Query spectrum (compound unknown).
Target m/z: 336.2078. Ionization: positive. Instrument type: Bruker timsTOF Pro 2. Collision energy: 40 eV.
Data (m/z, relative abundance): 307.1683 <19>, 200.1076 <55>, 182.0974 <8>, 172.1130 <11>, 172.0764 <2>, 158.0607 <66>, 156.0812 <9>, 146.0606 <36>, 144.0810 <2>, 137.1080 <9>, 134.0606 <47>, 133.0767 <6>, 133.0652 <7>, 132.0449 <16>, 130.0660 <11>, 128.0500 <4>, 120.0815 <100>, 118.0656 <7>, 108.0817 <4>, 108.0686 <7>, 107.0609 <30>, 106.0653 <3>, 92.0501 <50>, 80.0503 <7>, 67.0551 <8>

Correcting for [M+H]+, the parent compound comes out at 336.2078 - 1.0073 = 335.2005 Da.
There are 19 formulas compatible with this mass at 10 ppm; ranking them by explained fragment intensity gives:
C21H25N3O +2.3 ppm, 99%
C18H26FN3O2 -1.1 ppm, 93%
C18H29N3OS -7.8 ppm, 93%
C21H25N3O accounts for the largest share of fragment intensity and is selected (+2.3 ppm, RDBE 11).
Proposed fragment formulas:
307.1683 C19H21N3O+, loss of C2H5
200.1076 C13H14NO+, loss of C8H12N2
158.0607 C10H8NO+, loss of C11H18N2
146.0606 C9H8NO+, loss of C12H18N2
134.0606 C8H8NO+, loss of C13H18N2
132.0449 C8H6NO+, loss of C13H20N2
120.0815 C8H10N+, loss of C13H16N2O
107.0609 C6H7N2+, loss of C15H19NO
92.0501 C6H6N+, loss of C15H20N2O
The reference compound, CCC(NC1CCC2(CC1)C(=O)Nc1ccccc12)c1ccncc1, has the formula C21H25N3O.
